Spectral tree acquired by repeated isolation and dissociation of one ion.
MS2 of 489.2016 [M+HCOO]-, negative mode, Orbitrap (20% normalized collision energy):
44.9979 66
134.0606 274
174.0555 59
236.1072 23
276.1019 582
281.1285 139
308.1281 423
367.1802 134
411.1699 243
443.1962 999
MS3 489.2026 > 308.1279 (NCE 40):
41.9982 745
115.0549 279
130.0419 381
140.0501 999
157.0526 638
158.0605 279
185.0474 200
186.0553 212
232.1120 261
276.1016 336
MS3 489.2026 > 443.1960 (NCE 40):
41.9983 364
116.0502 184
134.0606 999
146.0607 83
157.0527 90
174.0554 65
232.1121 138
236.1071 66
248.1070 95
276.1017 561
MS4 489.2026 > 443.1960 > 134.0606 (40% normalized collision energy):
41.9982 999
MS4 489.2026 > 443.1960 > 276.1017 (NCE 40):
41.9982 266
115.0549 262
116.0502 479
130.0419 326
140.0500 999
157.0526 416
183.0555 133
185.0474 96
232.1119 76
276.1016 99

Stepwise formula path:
C28H29N2O6- -(C9H11NO3)-> C19H18NO3-
C28H29N2O6- -(CH2O2)-> C27H27N2O4- -(C19H19NO3)-> C8H8NO-
C28H29N2O6- -(CH2O2)-> C27H27N2O4- -(C9H13NO2)-> C18H14NO2-
Give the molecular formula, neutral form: C27H28N2O4. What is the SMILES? COC(=O)C(Cc1ccccc1)NC(=O)C(Cc1ccccc1)NC(=O)c1ccc(C)cc1.
